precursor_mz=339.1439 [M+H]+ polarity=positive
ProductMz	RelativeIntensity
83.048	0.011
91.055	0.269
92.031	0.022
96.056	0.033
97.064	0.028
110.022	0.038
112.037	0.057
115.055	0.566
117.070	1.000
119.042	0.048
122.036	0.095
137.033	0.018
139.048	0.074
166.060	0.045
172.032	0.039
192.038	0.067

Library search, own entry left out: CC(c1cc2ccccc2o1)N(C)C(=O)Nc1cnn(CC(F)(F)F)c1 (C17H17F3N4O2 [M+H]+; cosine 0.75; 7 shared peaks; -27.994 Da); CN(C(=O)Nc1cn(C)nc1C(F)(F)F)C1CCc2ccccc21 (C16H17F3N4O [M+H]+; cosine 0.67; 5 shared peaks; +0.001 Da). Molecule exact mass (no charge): 338.1354. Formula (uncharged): C16H17F3N4O. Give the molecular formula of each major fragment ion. 192.038 C6H5F3N3O+, 166.060 C5H7F3N3+, 122.036 C5H4N3O+, 115.055 C9H7+, 91.055 C7H7+. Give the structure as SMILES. c1c(NC(=O)N(C)C2CCc3ccccc32)cnn1CC(F)(F)F. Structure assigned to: 3-(2,3-dihydro-1H-inden-1-yl)-3-methyl-1-[1-(2,2,2-trifluoroethyl)-1H-pyrazol-4-yl]urea. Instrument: Bruker timsTOF Pro 2. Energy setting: 60 eV. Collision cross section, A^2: 175.7.
